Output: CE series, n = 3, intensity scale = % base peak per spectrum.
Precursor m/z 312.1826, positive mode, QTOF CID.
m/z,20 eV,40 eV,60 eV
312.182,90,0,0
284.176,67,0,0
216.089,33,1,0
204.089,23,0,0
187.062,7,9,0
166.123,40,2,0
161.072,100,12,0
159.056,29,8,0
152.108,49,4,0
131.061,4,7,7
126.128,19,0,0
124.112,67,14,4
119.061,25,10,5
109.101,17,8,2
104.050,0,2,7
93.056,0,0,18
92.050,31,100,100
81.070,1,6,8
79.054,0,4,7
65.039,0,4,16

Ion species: [M+H]+
Fragment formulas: 216.089 C10H10N5O+; 204.089 C9H10N5O+; 152.108 C9H14NO+; 126.128 C8H16N+; 124.112 C8H14N+; 109.101 C8H13+; 92.050 C6H6N+; 65.039 C5H5+
Molecular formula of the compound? C17H21N5O
Proposed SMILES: O=C(c1cn(Cc2cccnc2)nn1)N1CCC2CCCCC21
Identified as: 1-{1-[(pyridin-3-yl)methyl]-1H-1,2,3-triazole-4-carbonyl}-octahydro-1H-indole
